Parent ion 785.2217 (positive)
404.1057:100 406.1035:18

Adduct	[2M+Na]+
Formula	C19H24ClNO3S
Fragments	404.1057 C19H24ClNNaO3S+
Instrument	Bruker timsTOF Pro 2
Collision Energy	stepped 20/40/60 eV
Ccs	278.5
